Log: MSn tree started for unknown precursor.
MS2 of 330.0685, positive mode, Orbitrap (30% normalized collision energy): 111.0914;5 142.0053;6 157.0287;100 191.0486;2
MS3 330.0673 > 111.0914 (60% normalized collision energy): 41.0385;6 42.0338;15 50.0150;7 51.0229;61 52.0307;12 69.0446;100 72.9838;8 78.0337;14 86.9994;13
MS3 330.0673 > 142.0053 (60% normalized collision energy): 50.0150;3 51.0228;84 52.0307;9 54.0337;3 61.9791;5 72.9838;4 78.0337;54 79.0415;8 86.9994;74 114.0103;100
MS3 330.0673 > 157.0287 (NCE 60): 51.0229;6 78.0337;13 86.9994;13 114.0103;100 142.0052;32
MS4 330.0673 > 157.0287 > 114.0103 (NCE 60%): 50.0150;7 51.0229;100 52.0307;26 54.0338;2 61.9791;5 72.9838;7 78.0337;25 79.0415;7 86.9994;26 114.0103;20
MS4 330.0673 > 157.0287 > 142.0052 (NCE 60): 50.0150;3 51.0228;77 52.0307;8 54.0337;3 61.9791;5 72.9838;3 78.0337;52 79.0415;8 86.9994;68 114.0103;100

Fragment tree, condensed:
C13H17ClN3O3S+ -(C7H6ClNO3S)-> C6H11N2+
C13H17ClN3O3S+ -(C7H12N2O2S)-> C6H5ClNO+
- What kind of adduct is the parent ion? [M+H]+
- Which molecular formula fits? C13H16ClN3O3S
- Propose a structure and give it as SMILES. COc1ccc(NS(=O)(=O)c2cn(C(C)C)cn2)cc1Cl
